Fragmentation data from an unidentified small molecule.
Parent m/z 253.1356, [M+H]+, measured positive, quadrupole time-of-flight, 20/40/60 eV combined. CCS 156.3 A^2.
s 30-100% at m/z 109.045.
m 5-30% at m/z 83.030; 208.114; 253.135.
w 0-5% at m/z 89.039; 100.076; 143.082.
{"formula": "C13H17FN2O2", "groups": "amide, tertiary amine, benzene ring, morpholine, aryl fluoride", "smiles": "CC1CN(Cc2ccccc2F)CC(C(N)=O)O1"}
